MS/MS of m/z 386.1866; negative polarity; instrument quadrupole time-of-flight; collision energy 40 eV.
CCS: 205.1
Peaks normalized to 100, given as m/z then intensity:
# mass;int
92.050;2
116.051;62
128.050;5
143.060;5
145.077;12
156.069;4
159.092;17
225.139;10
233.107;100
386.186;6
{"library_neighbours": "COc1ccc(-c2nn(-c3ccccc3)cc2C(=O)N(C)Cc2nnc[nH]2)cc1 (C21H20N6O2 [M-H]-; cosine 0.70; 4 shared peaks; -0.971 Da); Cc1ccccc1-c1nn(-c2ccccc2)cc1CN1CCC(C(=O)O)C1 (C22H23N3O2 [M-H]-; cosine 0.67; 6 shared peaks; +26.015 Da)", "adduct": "[M-H]-", "candidate_formulas": "C24H25N3O2 (-2.1 ppm), C13H27F2N5O6 (+2.4 ppm), C13H30FN5O5S (-3.3 ppm), C18H30ClF4NO (-3.4 ppm), C19H33NO3S2 (+9.5 ppm); 71 CHNOPSFCl formulas within 10 ppm", "formula": "C24H25N3O2", "fragments": "233.107 C16H13N2-; 159.092 C10H11N2-; 156.069 C10H8N2-; 145.077 C9H9N2-; 143.060 C9H7N2-; 128.050 C9H6N-; 116.051 C8H6N-", "groups": "carboxylic acid, secondary amine, benzene ring, pyrazole", "smiles": "Cc1ccc(-c2nn(-c3ccccc3)cc2CNC2CC3(C2)CC3C(=O)O)cc1"}
